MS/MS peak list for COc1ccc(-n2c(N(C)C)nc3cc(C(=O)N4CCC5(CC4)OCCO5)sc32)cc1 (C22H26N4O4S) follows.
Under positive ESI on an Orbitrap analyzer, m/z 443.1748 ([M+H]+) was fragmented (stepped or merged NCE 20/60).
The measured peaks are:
{"msms": [[99.0435, 13], [121.0642, 7], [123.0348, 10], [142.0494, 6], [204.0474, 9], [259.0772, 36], [286.0646, 14], [443.1749, 100]]}
